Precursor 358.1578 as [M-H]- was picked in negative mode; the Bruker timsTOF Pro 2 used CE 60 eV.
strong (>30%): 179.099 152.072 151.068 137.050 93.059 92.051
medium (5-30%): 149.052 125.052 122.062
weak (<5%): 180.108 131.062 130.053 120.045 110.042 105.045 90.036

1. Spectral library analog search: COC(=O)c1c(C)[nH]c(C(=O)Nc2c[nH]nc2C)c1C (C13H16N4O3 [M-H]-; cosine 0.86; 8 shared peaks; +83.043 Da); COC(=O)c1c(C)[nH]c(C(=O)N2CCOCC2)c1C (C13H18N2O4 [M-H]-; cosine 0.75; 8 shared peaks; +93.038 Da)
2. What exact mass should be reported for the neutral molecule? 359.1645
3. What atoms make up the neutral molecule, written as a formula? C19H22FN3O3
4. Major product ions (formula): 179.099 C10H12FN2-; 152.072 C8H10NO2-; 92.051 C6H6N-
5. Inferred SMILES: COC(=O)c1c(C)[nH]c(C(=O)Nc2cc(F)cc(N3CCCC3)c2)c1C
